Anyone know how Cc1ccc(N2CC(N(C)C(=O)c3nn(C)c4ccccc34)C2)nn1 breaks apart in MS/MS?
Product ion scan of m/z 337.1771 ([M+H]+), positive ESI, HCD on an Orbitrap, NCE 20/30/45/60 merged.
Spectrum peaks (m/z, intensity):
    80.0493 | 5 [C5H6N+]
    93.0446 | 6 [C5H5N2+]
    121.0759 | 7 [C7H9N2+]
    122.0711 | 4 [C6H8N3+]
    148.0868 | 100 [C8H10N3+]
    159.0552 | 26 [C9H7N2O+]
    177.0660 | 5
    337.1768 | 78 [C18H21N6O+]
